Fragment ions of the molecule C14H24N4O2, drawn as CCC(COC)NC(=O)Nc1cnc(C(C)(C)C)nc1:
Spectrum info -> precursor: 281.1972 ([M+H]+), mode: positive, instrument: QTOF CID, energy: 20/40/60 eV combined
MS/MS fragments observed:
**minor (≤ 5 %)** 96.0565	109.0639	135.0433	137.0715
**intermediate (5–30 %)** 104.1075	122.0355	122.0719	136.0879	137.0952	148.0514	152.1192	162.0672	163.0748	198.1246
**dominant (> 30 %)** 178.0982	281.1979
